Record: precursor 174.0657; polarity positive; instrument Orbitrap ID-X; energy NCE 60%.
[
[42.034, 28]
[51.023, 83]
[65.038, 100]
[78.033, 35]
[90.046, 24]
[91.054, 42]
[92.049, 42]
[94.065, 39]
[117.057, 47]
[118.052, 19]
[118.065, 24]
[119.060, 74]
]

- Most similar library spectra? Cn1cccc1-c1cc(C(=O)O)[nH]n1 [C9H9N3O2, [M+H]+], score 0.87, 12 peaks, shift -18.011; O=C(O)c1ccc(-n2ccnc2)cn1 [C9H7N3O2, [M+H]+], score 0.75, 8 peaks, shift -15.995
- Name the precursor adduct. [M+H-H2O]+
- Elemental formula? C9H9N3O2
- Determine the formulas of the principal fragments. 78.033 C5H4N+, 65.038 C5H5+, 51.023 C4H3+
- What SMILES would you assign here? Cn1ccc(-c2cc(C(=O)O)[nH]n2)c1
